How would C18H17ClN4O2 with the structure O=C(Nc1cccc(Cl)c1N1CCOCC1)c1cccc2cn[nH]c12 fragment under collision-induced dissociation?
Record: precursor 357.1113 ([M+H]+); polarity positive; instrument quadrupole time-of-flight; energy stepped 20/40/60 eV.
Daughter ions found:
145.040|100 (C8H5N2O+)
357.112|29 (C18H18ClN4O2+)
117.045|26 (C7H5N2+)
90.034|16 (C6H4N+)
